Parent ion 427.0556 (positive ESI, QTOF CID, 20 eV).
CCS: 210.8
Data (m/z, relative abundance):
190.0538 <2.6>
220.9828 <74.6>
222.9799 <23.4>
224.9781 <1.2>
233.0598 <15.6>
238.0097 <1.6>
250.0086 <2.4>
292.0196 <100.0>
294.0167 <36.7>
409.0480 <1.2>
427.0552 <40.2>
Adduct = [M+H]+
Formula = C18H19ClN2O4S2
Smiles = O=C(CCNC(=O)c1ccc(-c2ccc(Cl)cc2)s1)NC1CCS(=O)(=O)C1
Name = 3-{[5-(4-chlorophenyl)thiophen-2-yl]formamido}-N-(1,1-dioxo-1lambda6-thiolan-3-yl)propanamide
